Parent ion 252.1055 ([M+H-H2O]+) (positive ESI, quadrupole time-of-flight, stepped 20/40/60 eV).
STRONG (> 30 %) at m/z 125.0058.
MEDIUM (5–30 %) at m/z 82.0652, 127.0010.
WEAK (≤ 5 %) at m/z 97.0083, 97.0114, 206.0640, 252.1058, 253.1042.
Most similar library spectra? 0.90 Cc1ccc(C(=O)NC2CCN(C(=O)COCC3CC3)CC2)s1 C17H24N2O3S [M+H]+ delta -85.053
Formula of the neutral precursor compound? C13H19NO3S
Fragment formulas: 206.0640 C11H12NOS+; 125.0058 C6H5OS+; 97.0114 C5H5S+; 82.0652 C5H8N+
Predicted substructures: amide; alcohol; thiophene
Identify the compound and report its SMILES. C1C(OCC)CC1(O)CNC(=O)c1ccc(C)s1
Proposed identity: N-[(3-ethoxy-1-hydroxycyclobutyl)methyl]-5-methylthiophene-2-carboxamide
